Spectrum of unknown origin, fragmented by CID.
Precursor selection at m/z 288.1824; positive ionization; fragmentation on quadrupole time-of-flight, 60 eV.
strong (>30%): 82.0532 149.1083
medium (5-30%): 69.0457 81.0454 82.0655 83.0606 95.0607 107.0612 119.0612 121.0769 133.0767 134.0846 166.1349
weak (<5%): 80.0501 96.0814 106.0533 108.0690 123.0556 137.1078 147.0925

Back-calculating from [M+H]+, 288.1824 - 1.0073 yields a neutral mass of 287.1751 Da.
10 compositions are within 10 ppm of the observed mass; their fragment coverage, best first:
C15H21N5O +1.8 ppm, 96%
C12H22FN5O2 -2.2 ppm, 91%
C13H26N3O2P -4.0 ppm, 89%
C12H25N5OS -10.0 ppm, 89%
Most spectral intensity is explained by C15H21N5O; it sits at +1.8 ppm with RDBE 8.
Assigned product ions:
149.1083 C9H13N2+, loss of C6H9N3O
121.0769 C7H9N2+, loss of C8H13N3O
95.0607 C5H7N2+, loss of C10H15N3O
82.0532 C4H6N2+, loss of C11H16N3O
81.0454 C4H5N2+, loss of C11H17N3O
Fragment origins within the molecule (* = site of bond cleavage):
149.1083 *CCC(CC*)Cc1ncc[nH]1
95.0607 *CCn1cccn1
Spectrum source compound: O=C(CCn1cccn1)N1CCC(Cc2ncc[nH]2)CC1, C15H21N5O.
